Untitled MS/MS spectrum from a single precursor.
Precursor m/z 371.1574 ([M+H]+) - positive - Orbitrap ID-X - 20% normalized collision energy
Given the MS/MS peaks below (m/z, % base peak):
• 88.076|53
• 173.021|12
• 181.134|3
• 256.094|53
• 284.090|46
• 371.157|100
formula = C18H21F3N2O3
smiles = N1(C(=O)c2cccc(C(F)(F)F)c2)CCC(C(=O)N2CCOCC2)CC1
